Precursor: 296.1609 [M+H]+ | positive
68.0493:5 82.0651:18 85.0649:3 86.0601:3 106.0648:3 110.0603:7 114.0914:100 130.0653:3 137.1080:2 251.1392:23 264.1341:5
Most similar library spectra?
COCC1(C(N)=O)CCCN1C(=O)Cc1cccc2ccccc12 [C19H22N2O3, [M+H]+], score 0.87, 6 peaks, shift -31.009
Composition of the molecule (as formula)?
C14H21N3O4
Fragment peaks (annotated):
264.1341 C13H18N3O3+, 251.1392 C13H19N2O3+, 114.0914 C6H12NO+, 110.0603 C6H8NO+, 106.0648 C7H8N+, 85.0649 C5H9O+, 82.0651 C5H8N+, 68.0493 C4H6N+
Which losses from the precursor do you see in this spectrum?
CH4O (methanol) to 264.1341, CH3NO (formamide (or NH3 + CO)) to 251.1392
Annotation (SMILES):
COCC1(C(N)=O)CCCN1C(=O)Cc1c(C)noc1C
MS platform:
Bruker timsTOF Pro 2
Energy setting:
20/40/60 eV combined
Collision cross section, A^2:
166.4
